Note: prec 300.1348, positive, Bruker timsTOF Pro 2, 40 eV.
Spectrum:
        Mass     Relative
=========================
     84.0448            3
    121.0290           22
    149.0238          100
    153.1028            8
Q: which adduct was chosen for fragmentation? [M+H]+
Top-ranked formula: C16H17N3O3
Library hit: N-[6-methyl-2-(propan-2-yl)pyrimidin-4-yl]-1,3-dioxaindane-5-carboxamide
Compound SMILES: Cc1cc(NC(=O)c2ccc3c(c2)OCO3)nc(C(C)C)n1
